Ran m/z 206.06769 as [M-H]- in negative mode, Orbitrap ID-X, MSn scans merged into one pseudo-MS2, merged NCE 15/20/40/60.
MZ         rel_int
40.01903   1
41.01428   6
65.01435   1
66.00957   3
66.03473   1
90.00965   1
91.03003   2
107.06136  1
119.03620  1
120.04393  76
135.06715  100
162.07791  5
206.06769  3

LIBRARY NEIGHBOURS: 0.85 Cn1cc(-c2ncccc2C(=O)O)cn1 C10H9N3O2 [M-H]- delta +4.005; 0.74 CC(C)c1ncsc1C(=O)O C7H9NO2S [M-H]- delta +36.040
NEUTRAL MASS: 207.0756
FORMULA: C8H9N5O2
PRECURSOR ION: C8H8N5O2-
FRAGMENTS: 162.07791 C7H8N5-; 66.00957 C2N3-
SMILES: Cc1nn(C)c(-n2cncn2)c1C(=O)O
